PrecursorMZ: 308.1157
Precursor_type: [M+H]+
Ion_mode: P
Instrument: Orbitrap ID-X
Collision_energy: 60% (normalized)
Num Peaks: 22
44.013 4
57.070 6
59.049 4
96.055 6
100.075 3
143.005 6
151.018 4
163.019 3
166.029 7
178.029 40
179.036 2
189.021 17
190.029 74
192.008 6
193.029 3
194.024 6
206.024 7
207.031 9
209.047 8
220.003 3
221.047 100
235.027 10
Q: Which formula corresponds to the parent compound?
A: C15H18ClN3O2
Q: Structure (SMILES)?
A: COc1ccc2ncc(Cl)c(NCC(C)(C)C(N)=O)c2c1
